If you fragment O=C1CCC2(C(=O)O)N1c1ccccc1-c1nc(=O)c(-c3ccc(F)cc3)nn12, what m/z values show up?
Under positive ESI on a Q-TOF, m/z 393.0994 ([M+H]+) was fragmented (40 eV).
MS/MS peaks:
137.052 16
157.077 46
185.071 9
291.094 13
293.119 20 C17H14FN4+
321.115 100 C18H14FN4O+
349.110 15 C19H14FN4O2+
